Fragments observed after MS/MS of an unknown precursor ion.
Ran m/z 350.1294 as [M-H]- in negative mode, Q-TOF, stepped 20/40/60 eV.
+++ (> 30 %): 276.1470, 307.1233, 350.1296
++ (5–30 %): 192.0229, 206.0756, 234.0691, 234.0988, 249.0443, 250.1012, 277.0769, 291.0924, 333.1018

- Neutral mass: 351.1365
- What's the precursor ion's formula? C15H20N5O3S-
- Note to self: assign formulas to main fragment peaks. 333.1018 C15H17N4O3S-; 307.1233 C14H19N4O2S-; 291.0924 C13H15N4O2S-
- m/z 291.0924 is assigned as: C13H15N4O2S-
- Annotated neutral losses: H3N (ammonia) to 333.1018, CHNO (isocyanic acid) to 307.1233
- What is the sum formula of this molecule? C15H21N5O3S
- What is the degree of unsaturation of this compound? 8
- List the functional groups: amide, thioether, pyrimidine
- Structure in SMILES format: C(C)(C)c1nc(SCC(N)=O)c2c(=O)n(C)c(=O)n(CCC)c2n1
